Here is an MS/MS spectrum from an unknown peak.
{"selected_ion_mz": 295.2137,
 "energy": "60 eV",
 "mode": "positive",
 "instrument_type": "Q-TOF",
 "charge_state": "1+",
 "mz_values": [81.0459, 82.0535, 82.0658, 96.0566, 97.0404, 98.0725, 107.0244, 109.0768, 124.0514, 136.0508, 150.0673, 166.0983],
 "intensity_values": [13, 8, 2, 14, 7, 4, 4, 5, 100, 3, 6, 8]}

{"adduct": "[M+H]+", "formula": "C15H26N4O2", "smiles": "CCC1(NC(=O)Nc2cn(C)nc2C(C)C)CCOCC1"}
